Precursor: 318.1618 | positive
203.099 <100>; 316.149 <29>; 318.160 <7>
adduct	[M+H]+
neutral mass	317.1540
candidate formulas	C17H20FN3O2 (+1.8 ppm), C10H25F2N5S2 (+8.1 ppm), C11H25ClFN3O4 (+8.7 ppm); 29 CHNOPSFCl formulas within 10 ppm
formula	C17H20FN3O2
smiles	Cc1cnn(-c2ccc(C(C)NC(=O)C3CCCO3)cc2F)c1
instrument	Bruker timsTOF Pro 2
collision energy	20 eV
ccs	183.1
